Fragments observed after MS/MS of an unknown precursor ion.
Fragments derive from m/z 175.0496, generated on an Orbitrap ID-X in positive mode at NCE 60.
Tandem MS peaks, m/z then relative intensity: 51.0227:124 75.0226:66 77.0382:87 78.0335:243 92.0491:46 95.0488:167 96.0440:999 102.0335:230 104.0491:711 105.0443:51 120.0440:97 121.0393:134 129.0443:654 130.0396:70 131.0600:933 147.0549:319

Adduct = [M+H]+
Neutral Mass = 174.0429
Formula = C9H6N2O2
Rdbe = 8
Smiles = c1cc(C(=O)O)nc2ccncc12
